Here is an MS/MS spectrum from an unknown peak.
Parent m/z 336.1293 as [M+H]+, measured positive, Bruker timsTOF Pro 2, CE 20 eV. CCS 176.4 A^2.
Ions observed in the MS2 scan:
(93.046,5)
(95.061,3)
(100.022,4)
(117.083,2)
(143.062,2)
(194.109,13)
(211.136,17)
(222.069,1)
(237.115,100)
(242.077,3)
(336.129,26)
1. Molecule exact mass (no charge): 335.1216
2. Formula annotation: C15H18FN5OS
3. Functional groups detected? tertiary amine; urea; pyrrolidine; thiophene; pyrimidine
4. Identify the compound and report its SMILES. O=C(NCC1CC(F)CN1Cc1cncnc1)Nc1ccsc1
5. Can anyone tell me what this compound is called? 3-{[(2S,4S)-4-fluoro-1-[(pyrimidin-5-yl)methyl]pyrrolidin-2-yl]methyl}-1-(thiophen-3-yl)urea
